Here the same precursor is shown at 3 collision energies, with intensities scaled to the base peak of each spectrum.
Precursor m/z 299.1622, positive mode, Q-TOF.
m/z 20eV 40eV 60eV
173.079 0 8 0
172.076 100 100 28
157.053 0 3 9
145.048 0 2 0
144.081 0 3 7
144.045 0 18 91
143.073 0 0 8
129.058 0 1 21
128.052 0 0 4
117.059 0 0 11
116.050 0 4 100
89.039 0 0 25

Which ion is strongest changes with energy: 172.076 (C11H10NO+) at the low end, 116.050 (C8H6N+) at the high end.
Ion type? [M+H]+. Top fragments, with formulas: 172.076 C11H10NO+, 144.045 C9H6NO+, 129.058 C9H7N+, 117.059 C8H7N+, 116.050 C8H6N+. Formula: C15H18N6O. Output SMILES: CCn1cc(C(=O)Nc2nc(N(C)C)n[nH]2)c2ccccc21.
